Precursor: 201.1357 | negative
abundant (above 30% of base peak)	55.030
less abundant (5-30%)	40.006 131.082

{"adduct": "[M-H]-", "candidate_formulas": "C8H18N4O2 (0.0 ppm)", "formula": "C8H18N4O2", "groups": "carboxylic acid, primary amine, guanidine", "name": "Symmetric dimethylarginine", "smiles": "CN=C(NC)NCCCC(N)C(=O)O", "instrument": "Orbitrap ID-X", "collision_energy": "NCE 60%"}
